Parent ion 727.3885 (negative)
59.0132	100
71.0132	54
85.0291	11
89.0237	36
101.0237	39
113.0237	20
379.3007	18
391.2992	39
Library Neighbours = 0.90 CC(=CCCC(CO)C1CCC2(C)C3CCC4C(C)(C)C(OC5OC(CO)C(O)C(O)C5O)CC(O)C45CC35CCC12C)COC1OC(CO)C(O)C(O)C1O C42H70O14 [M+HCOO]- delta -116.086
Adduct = [M+HCOO]-
Neutral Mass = 682.3928
Formula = C36H58O12
Diagnostic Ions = 113.0237 = hexuronic-acid or hexose ring fragment, 59.0132 = acetate or sugar cross-ring ion
Class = Lipids and lipid-like molecules > Steroids and steroid derivatives
Name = 3-O-beta-D-Glucopyranosylplatycodigenin
Smiles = CC1(C)CCC2(C(=O)O)C(O)CC3(C)C(=CCC4C5(C)CC(O)C(OC6OC(CO)C(O)C(O)C6O)C(CO)(CO)C5CCC43C)C2C1
Instrument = Orbitrap ID-X
Collision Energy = NCE 60
